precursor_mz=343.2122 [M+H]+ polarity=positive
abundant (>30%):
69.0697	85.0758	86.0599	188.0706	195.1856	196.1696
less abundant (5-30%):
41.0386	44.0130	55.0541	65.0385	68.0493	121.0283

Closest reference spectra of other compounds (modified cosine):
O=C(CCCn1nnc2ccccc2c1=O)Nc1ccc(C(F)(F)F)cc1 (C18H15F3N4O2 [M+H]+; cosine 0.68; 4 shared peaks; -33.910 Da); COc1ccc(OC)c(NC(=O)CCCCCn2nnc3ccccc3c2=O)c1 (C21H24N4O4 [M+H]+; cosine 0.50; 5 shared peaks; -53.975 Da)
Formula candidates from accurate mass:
C16H30ClF3N2 (-0.1 ppm), C19H26N4O2 (-1.9 ppm), C16H32F2O3S (+2.6 ppm), C13H31ClN4O4 (+4.5 ppm), C13H32Cl2N6 (-4.8 ppm); 18 CHNOPSFCl formulas within 5 ppm
What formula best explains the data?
C19H26N4O2
Major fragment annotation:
196.1696 C12H22NO+; 86.0599 C4H8NO+; 69.0697 C5H9+
Any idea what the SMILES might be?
CC1CCCC(NC(=O)CCCn2nnc3ccccc3c2=O)C1C
Instrument:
Orbitrap ID-X, MSn scans merged into one pseudo-MS2
Collision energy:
merged NCE 15/20/40/60
